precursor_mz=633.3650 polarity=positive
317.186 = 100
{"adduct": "[2M+H]+", "formula": "C18H24N2O3", "fragments": "317.186 C18H25N2O3+", "instrument": "Bruker timsTOF Pro 2", "collision_energy": "20 eV", "ccs": "267.0"}
